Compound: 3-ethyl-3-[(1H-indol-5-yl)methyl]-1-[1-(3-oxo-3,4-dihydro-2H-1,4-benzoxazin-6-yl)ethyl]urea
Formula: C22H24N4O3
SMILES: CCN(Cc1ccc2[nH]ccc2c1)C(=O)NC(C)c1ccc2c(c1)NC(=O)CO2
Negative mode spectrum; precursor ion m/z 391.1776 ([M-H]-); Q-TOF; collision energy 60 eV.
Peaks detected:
mz_array: [106.031,119.051,120.045,144.046,146.061,148.041,161.073,163.088,174.056,191.082]
intensity_array: [58,4,8,23,100,93,4,89,45,53]
assignment: ["C6H4NO-","C8H7O-","C7H6NO-","C9H6NO-","C9H8NO-","C8H6NO2-","C9H9N2O-","C9H11N2O-","C10H8NO2-","C10H11N2O2-"]
CCS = 189.5
